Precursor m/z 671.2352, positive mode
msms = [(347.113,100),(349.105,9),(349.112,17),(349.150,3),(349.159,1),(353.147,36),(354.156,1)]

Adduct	[2M+Na]+
Formula	C16H21ClN2O3
Instrument	Bruker timsTOF Pro 2
Collision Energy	20 eV
Ccs	254.3
